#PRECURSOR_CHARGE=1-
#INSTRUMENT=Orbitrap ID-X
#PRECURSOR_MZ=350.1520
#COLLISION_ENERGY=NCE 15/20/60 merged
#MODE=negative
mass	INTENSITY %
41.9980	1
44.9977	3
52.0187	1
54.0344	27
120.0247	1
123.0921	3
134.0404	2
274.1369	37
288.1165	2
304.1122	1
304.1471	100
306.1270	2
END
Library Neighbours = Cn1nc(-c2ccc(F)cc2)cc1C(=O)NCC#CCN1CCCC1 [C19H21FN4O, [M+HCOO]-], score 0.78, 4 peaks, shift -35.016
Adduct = [M+HCOO]-
Formula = C16H20FN3O2
Smiles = CC(C)c1cc(C(=O)NC(CO)c2ccc(F)cc2)n(C)n1
